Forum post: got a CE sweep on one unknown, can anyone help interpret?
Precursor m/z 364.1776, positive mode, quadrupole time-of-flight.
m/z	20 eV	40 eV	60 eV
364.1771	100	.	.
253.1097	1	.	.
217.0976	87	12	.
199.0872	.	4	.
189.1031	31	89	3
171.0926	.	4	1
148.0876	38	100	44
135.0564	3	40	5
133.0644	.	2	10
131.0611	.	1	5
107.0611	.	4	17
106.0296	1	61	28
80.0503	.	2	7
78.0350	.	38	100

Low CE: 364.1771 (C20H22N5O2+) most intense. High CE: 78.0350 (C5H4N+) most intense.
Q: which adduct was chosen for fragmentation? [M+H]+. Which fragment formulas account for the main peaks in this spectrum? 217.0976 C12H13N2O2+; 189.1031 C11H13N2O+; 148.0876 C8H10N3+; 135.0564 C7H7N2O+; 107.0611 C6H7N2+; 106.0296 C6H4NO+; 78.0350 C5H4N+. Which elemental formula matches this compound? C20H21N5O2. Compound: N-(3-methyl-1H-indazol-6-yl)-1-(pyridine-2-carbonyl)piperidine-4-carboxamide. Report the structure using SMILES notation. Cc1n[nH]c2cc(NC(=O)C3CCN(C(=O)c4ccccn4)CC3)ccc12.
